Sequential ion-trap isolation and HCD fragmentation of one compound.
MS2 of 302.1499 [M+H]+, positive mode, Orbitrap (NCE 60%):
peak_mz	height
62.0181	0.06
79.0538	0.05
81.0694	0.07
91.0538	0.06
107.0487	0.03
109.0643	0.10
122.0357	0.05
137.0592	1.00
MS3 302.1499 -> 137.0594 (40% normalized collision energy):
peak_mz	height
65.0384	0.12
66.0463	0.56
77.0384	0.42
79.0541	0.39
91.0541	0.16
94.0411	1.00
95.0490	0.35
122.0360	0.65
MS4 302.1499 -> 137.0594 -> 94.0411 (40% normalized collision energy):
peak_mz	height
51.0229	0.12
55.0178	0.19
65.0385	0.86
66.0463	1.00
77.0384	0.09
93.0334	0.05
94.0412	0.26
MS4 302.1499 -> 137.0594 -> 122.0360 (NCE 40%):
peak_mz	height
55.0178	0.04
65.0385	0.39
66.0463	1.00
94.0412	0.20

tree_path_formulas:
C16H20N3O3+ -(C8H11N3O)-> C8H9O2+ -(C2H3O)-> C6H6O+
C16H20N3O3+ -(C8H11N3O)-> C8H9O2+ -(CH3)-> C7H6O2+
{"formula": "C16H19N3O3", "smiles": "c1(CNCc2cccc(OC)c2OCC(N)=O)cccnc1"}
